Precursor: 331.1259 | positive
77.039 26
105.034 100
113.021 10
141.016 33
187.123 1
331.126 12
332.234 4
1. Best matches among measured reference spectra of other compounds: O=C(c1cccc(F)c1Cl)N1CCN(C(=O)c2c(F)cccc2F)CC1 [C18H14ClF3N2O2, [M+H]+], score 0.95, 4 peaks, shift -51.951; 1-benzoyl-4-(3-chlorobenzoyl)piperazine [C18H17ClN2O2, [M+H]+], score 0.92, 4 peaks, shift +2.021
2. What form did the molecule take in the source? [M+H]+
3. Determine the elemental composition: C18H16F2N2O2
4. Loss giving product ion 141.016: C11H14N2O
5. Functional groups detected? amide, benzene ring, piperazine, aryl fluoride
6. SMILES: O=C(c1ccccc1)N1CCN(C(=O)c2ccc(F)cc2F)CC1
7. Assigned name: 1-benzoyl-4-(2,4-difluorobenzoyl)piperazine
8. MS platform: Bruker timsTOF Pro 2
9. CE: 20/40/60 eV combined
10. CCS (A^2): 176.5
